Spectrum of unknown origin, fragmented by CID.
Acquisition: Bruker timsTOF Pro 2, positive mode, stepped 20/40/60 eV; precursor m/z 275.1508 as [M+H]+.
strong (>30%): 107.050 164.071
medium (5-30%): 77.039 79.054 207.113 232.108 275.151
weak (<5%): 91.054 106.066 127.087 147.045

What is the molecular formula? C14H18N4O2. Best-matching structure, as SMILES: NC(=O)COc1cccc(CNCCn2cccn2)c1.
